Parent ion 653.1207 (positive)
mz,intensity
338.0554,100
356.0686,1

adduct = [2M+Na]+
formula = C13H12F3N3OS
instrument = Bruker timsTOF Pro 2
collision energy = 40 eV
ccs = 235.6
